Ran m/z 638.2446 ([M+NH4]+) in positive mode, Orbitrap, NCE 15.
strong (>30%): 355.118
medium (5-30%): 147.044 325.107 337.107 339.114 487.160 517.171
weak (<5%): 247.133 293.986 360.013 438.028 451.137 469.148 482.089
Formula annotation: C30H36O14
Chemical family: Phenylpropanoids and polyketides / 2-arylbenzofuran flavonoids
Substructure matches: carboxylic acid; ester; phenol; alcohol; methoxy; glycoside; benzene ring
Structure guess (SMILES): COc1cc(C2Oc3c(OC)cc(C=CC(=O)OCC4OC(OC(C)(C)C(=O)O)C(O)C(O)C4O)cc3C2CO)ccc1O
